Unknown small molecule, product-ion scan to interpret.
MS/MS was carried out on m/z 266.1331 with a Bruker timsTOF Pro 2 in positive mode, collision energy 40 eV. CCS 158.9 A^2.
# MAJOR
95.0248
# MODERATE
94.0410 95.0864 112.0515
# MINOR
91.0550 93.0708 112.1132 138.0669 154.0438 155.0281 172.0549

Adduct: [M+H]+
Formula: C13H19N3OS
Smiles: O=C(c1cc[nH]n1)N1CCSC2(CCCCC2)C1
Name: 4-(1H-pyrazole-3-carbonyl)-1-thia-4-azaspiro[5.5]undecane
